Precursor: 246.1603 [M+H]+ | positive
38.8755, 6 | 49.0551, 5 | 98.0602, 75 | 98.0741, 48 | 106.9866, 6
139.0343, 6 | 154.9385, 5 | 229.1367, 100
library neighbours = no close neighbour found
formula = C14H19N3O
precursor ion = C14H20N3O+
fragments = 98.0602 C5H8NO+
groups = primary amine; urea; benzene ring; pyrrolidine
smiles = C1CCCN1C(=O)NC1Cc2ccccc2C1N
instrument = Bruker timsTOF Pro 2
collision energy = 20 eV
